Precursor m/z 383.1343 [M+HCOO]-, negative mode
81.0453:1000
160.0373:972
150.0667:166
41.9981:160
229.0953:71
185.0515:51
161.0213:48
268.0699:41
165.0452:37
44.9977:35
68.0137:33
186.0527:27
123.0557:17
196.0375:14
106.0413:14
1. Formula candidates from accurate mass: C16H17F3N4O (+1.9 ppm), C18H23FO3S (+2.7 ppm), C10H19F5N4O3 (-4.8 ppm); 28 CHNOPSFCl formulas within 5 ppm
2. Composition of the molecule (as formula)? C16H17F3N4O
3. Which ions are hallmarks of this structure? 41.9981 = cyanate
4. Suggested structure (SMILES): Cc1ncc(C(=O)N2CCN(c3cccc(C(F)(F)F)c3)CC2)[nH]1
5. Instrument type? Orbitrap ID-X
6. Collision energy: 60% (normalized)
